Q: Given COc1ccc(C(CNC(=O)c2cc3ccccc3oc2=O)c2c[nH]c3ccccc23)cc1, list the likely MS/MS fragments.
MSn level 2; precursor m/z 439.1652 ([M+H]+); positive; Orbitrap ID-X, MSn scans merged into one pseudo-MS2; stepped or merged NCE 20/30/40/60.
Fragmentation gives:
75.0229 [18] "C6H3+"
89.0385 [45] "C7H5+"
91.0542 [6] "C7H7+"
101.0386 [12] "C8H5+"
115.0542 [6] "C9H7+"
118.0412 [3] "C8H6O+"
119.0492 [13] "C8H7O+"
129.0447 [24]
133.0647 [12] "C9H9O+"
145.0284 [10] "C9H5O2+"
170.0601 [3] "C11H8NO+"
173.0235 [63] "C10H5O3+"
191.0339 [100]
204.0807 [4] "C15H10N+"
214.0499 [10] "C12H8NO3+"
233.0835 [10] "C16H11NO+"
261.0782 [10] "C17H11NO2+"
279.1016 [11]
304.0969 [43] "C19H14NO3+"
322.1073 [74] "C19H16NO4+"
